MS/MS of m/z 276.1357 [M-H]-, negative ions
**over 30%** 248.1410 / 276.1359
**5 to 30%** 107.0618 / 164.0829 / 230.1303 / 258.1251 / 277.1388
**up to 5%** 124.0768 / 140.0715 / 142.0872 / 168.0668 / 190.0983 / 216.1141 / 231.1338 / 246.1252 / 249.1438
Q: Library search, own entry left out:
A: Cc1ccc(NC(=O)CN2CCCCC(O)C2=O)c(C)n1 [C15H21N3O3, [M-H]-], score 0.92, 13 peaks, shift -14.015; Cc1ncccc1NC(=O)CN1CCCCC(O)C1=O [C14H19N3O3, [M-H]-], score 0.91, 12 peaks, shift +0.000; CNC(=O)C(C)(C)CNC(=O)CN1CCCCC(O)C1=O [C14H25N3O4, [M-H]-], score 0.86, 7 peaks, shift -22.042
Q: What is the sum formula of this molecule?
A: C14H19N3O3
Q: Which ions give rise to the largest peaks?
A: 258.1251 C14H16N3O2-, 248.1410 C13H18N3O2-, 246.1252 C13H16N3O2-, 230.1303 C13H16N3O-, 164.0829 C8H10N3O-, 142.0872 C7H12NO2-, 107.0618 C6H7N2-
Q: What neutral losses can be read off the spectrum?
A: H2O (water) to 258.1251, CO (carbon monoxide) to 248.1410, CH2O (formaldehyde) to 246.1252
Q: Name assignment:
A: 2-(3-hydroxy-2-oxoazepan-1-yl)-N-(6-methylpyridin-3-yl)acetamide
Q: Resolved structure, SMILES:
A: Cc1ccc(NC(=O)CN2CCCCC(O)C2=O)cn1
Q: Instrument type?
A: Bruker timsTOF Pro 2
Q: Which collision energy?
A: 20 eV
Q: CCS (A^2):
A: 168.6
